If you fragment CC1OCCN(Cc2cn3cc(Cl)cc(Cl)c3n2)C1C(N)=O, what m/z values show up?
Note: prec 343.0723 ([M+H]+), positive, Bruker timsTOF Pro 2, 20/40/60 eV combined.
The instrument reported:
big peaks, over 30% at m/z 172.9675	198.9829 [C8H5Cl2N2+]	298.0509 [C13H14Cl2N3O+]	343.0722 [C14H17Cl2N4O2+].
mid-size peaks, 5 to 30% at m/z 99.0684	145.9568	200.9985 [C8H7Cl2N2+].
small peaks, up to 5% at m/z 84.0449 [C4H6NO+]	136.9909	270.0200 [C11H10Cl2N3O+].
CCS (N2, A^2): 172.7
